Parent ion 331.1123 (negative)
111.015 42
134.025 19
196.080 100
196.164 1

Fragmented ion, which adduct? [M-H]-. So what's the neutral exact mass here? 332.1195. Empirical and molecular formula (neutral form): C17H20N2O3S. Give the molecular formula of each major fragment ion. 196.080 C10H14NOS-; 134.025 C7H4NO2-; 111.015 C5H5NS-. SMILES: Cc1cc(NC(=O)C(C)(C)C)sc1C(=O)Nc1ccccc1O. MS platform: Bruker timsTOF Pro 2. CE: 40 eV. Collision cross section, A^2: 186.2.
